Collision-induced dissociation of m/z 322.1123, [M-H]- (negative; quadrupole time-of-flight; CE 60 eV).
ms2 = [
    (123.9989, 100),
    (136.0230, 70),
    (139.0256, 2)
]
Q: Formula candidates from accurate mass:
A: C16H21NO4S (+1.4 ppm), C13H19F2NO6 (+4.7 ppm), C17H22FNS2 (+5.6 ppm), C16H22ClN3S (-8.4 ppm), C12H17N7O2S (+9.7 ppm); 45 CHNOPSFCl formulas within 10 ppm
Q: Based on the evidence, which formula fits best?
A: C16H21NO4S
Q: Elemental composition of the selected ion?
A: C16H20NO4S-
Q: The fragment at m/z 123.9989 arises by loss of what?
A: C10H16NO3
Q: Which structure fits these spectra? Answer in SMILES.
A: CSc1ccc(OC(C)C(=O)N2CCCC(C(=O)O)C2)cc1
